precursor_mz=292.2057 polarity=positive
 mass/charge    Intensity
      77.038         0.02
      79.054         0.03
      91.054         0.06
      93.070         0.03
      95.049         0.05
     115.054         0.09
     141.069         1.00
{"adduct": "[M+H]+", "formula": "C21H25N", "fragments": "141.069 C11H9+; 115.054 C9H7+; 91.054 C7H7+", "diagnostic_ions": "91.054 = benzyl/tropylium, 77.038 = phenyl", "class": "Naphthalenes", "name": "terbinafine", "smiles": "CN(CC=CC#CC(C)(C)C)Cc1cccc2ccccc12", "instrument": "Orbitrap ID-X", "collision_energy": "60% (normalized)"}
